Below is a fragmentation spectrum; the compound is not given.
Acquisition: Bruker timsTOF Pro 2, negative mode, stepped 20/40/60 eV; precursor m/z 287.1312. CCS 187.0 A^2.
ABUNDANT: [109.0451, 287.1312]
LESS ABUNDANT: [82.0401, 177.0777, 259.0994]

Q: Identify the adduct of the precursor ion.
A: [M-H]-
Q: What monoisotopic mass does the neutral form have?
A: 288.1386
Q: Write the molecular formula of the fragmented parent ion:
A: C15H16FN4O-
Q: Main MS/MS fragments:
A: 259.0994 C13H12FN4O-; 177.0777 C8H9N4O-; 109.0451 C7H6F-; 82.0401 C3H4N3-
Q: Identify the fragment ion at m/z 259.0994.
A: C13H12FN4O-
Q: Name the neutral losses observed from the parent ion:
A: C2H4 (ethylene) to 259.0994
Q: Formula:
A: C15H17FN4O
Q: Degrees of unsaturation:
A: 9
Q: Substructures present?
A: amide, benzene ring, aryl fluoride
Q: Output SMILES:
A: Cn1nncc1C(=O)NC1(Cc2cccc(F)c2)CCC1
Q: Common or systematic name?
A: N-{1-[(3-fluorophenyl)methyl]cyclobutyl}-1-methyl-1H-1,2,3-triazole-5-carboxamide
